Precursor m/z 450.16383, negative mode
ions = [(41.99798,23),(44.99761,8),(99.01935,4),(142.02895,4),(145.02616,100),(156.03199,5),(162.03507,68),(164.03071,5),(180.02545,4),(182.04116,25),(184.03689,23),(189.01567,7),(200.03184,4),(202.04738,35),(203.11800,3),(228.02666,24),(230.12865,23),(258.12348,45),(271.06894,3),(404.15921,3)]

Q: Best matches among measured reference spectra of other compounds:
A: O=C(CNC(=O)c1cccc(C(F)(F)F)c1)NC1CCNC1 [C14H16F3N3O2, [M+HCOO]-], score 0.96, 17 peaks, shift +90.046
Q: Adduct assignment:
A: [M+HCOO]-
Q: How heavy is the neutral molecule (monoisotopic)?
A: 405.1664
Q: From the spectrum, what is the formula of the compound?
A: C21H22F3N3O2
Q: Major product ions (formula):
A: 230.12865 C13H16N3O-; 164.03071 C9H4F2N-; 156.03199 C9H4N2O-; 99.01935 C3H3N2O2-; 41.99798 CNO-
Q: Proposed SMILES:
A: O=C(CNC(=O)c1cccc(C(F)(F)F)c1)NC1CCN(Cc2ccccc2)C1
Q: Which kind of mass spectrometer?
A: Orbitrap ID-X
Q: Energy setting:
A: 60% (normalized)
